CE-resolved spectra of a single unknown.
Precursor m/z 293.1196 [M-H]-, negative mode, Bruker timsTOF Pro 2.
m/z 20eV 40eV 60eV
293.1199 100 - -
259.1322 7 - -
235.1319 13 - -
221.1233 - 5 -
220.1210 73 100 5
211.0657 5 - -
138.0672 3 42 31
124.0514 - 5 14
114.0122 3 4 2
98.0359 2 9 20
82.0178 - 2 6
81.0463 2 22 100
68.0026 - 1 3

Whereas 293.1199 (C12H17N6OS-) is the most intense fragment under gentle conditions, 81.0463 (C4H5N2-) prevails under harsh ones.
1. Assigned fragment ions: 81.0463 C4H5N2-
2. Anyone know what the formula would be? C12H18N6OS
3. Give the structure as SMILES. Cc1cnn(CC(C)NCC(=O)Nc2nnc(C)s2)c1
